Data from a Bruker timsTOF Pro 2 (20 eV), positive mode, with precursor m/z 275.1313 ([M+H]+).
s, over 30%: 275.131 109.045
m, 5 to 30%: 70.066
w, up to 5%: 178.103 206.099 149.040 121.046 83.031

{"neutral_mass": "274.1230", "precursor_ion": "C14H16FN4O+", "fragments": "206.099 C12H13FNO+; 178.103 C11H13FN+; 149.040 C9H6FO+; 109.045 C7H6F+; 70.066 C4H8N+", "diagnostic_ions": "109.045 = fluorobenzyl", "formula": "C14H15FN4O", "rdbe": "9", "groups": "amide; benzene ring; aryl fluoride", "smiles": "O=C(Cn1ccnn1)N(Cc1ccc(F)cc1)C1CC1"}
